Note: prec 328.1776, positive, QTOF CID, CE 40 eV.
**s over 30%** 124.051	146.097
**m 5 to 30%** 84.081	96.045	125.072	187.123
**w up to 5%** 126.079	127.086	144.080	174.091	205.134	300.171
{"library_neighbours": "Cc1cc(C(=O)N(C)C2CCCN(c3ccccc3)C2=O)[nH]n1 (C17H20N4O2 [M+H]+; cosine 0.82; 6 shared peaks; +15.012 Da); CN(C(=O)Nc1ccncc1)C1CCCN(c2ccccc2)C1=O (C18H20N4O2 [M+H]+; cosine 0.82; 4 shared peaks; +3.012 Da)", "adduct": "[M+H]+", "formula": "C17H21N5O2", "smiles": "CN(C(=O)Cc1cnnn1C)C1CCCN(c2ccccc2)C1=O"}
